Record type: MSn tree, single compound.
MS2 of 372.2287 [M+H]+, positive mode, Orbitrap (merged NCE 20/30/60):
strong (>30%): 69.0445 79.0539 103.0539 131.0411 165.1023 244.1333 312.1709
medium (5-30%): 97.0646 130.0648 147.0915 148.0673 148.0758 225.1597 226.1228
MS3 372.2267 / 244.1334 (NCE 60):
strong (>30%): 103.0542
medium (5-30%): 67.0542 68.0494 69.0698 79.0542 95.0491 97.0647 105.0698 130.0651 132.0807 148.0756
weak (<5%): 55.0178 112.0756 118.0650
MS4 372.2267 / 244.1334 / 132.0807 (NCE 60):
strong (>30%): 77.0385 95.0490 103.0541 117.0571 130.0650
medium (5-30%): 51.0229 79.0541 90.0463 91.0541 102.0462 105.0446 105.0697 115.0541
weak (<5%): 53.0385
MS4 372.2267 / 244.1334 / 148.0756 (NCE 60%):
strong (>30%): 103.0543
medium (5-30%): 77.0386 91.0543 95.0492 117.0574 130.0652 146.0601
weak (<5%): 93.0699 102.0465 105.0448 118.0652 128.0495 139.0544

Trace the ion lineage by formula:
C21H30N3O3+, minus C6H12N2O gives C15H18NO2+, minus C6H8O2 gives C9H10N+
C21H30N3O3+, minus C6H12N2O gives C15H18NO2+, minus C6H8O gives C9H10NO+
1. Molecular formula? C21H29N3O3
2. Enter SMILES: CC(C)OCc1ccccc1CC(=O)NC1CC(Cn2cccn2)CC1O
